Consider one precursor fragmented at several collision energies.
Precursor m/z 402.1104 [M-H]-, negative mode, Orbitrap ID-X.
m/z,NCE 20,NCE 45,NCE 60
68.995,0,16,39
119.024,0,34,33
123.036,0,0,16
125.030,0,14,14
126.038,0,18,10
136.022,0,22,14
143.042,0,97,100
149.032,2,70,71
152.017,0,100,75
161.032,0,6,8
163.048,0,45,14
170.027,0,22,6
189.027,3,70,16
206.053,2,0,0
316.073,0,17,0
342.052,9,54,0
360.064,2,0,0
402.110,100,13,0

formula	C17H20F3N3O3S
smiles	Cc1sc(NC(=O)Cn2nc(C(F)(F)F)cc2C)c(C(=O)OC(C)C)c1C
